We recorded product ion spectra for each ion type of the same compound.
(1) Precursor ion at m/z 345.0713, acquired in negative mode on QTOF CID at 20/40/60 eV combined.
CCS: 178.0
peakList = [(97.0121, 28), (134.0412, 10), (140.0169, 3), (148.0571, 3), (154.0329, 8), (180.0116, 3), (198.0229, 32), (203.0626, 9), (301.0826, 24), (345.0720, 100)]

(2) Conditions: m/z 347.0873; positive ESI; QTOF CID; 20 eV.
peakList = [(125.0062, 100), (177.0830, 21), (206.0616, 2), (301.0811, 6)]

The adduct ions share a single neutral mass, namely 346.0786 from 345.0713 as [M-H]-; 346.0800 from 347.0873 as [M+H]+.
FORMULA	C17H15FN2O3S
FRAGMENTS	from the [M-H]- precursor, 301.0826 C16H14FN2OS-, 203.0626 C11H8FN2O-, 198.0229 C8H8NO3S-, 134.0412 C8H5FN-, 97.0121 C5H5S-
SMILES	Cc1ccsc1C(=O)NC(Cc1c[nH]c2cc(F)ccc12)C(=O)O
